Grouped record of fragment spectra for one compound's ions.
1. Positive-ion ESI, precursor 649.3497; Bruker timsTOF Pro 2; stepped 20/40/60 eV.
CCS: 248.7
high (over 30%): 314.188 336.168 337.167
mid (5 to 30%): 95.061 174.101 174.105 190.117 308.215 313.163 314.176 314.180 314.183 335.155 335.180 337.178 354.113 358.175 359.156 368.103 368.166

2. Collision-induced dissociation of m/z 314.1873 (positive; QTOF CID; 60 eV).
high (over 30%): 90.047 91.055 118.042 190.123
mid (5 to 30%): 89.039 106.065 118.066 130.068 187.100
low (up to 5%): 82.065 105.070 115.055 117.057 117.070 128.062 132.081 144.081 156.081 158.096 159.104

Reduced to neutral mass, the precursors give 313.1802 from 649.3497 as [2M+Na]+; 313.1800 from 314.1873 as [M+H]+.
Question: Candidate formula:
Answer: C18H23N3O2
Question: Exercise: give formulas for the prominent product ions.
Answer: from the [2M+Na]+ precursor, 336.168 C18H23N3NaO2+, 95.061 C5H7N2+
Question: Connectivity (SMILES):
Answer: Cc1cc(C)n(Cc2ccc(C(=O)N3CCC(CO)C3)cc2)n1
Question: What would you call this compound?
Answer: (1-{4-[(3,5-dimethyl-1H-pyrazol-1-yl)methyl]benzoyl}pyrrolidin-3-yl)methanol
